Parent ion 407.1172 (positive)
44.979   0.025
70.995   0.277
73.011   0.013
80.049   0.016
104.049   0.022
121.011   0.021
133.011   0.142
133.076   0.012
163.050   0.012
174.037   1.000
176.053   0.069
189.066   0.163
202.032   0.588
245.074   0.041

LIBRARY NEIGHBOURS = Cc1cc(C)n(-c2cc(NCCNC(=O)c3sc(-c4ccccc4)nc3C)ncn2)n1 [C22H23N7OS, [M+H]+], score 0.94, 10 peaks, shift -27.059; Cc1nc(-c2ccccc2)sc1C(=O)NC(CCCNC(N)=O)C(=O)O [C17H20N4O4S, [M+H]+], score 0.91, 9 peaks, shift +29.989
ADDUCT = [M+H]+
CANDIDATE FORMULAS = C21H18N4O3S (-0.1 ppm), C15H23ClF4N2O2S (-1.4 ppm), C20H22O7S (+3.2 ppm), C19H25Cl2FO4 (-3.6 ppm), C26H15FN2O2 (-4.5 ppm); 96 CHNOPSFCl formulas within 5 ppm
FORMULA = C21H18N4O3S
PRECURSOR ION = C21H19N4O3S+
FRAGMENTS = 202.032 C11H8NOS+, 189.066 C10H9N2O2+, 174.037 C10H8NS+
RDBE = 15
SMILES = Cc1nc(-c2ccccc2)sc1C(=O)NCCn1nc(-c2ccco2)ccc1=O
INSTRUMENT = Orbitrap ID-X
COLLISION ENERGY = NCE 60%
